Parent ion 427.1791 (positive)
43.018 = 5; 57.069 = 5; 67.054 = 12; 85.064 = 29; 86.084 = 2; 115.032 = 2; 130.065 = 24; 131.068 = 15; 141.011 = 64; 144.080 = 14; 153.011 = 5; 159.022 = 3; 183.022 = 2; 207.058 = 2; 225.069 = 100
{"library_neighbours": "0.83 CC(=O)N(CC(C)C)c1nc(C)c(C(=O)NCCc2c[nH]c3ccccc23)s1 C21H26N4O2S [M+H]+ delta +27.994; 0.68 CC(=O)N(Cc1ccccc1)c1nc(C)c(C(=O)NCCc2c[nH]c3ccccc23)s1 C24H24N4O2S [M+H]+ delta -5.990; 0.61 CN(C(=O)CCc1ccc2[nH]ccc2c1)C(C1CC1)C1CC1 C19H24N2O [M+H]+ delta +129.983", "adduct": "[M+H]+", "formula": "C22H26N4O3S", "fragments": "225.069 C10H13N2O2S+, 153.011 C6H5N2OS+, 144.080 C10H10N+, 141.011 C5H5N2OS+, 130.065 C9H8N+, 85.064 C5H9O+, 67.054 C5H7+, 43.018 C2H3O+", "diagnostic_ions": "130.065 = indolylmethyl (quinolinium); 57.069 = butyl cation", "smiles": "C1(CN(C(C)=O)c2nc(C)c(C(=O)NCCc3c[nH]c4ccccc34)s2)CCCO1", "instrument": "Orbitrap ID-X", "collision_energy": "NCE 60%"}
